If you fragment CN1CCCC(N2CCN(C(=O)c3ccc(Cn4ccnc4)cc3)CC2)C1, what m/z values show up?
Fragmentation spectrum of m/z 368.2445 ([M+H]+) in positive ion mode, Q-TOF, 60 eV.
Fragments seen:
x: [70.0649,90.0459,96.0806,98.0966,118.0424]
RelativeIntensity: [20,6,8,100,8]
assignment: ["C4H8N+","C7H6+","C6H10N+","C6H12N+",null]
Ion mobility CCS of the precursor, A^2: 192.9
